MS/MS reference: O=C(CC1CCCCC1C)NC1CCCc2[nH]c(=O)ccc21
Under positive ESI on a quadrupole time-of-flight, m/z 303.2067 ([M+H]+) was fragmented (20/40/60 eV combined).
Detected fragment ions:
High, over 30%: 303.2070, 148.0762, 130.0657, 103.0546. Mid, 5 to 30%: 131.0505, 77.0384. Low, up to 5%: 165.1022, 156.1389, 104.0496.
CCS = 181.2
